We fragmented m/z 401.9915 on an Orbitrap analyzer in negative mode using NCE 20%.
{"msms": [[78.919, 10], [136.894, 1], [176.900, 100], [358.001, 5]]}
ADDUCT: [M-H]-
NEUTRAL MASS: 402.9990
NEUTRAL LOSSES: CO2 (carbon dioxide) to 358.001
FORMULA: C17H14BrN3O2S
SMILES: O=C(O)CSc1nnc(Br)n1-c1ccc(C2CC2)c2ccccc12
NAME: Lesinurad
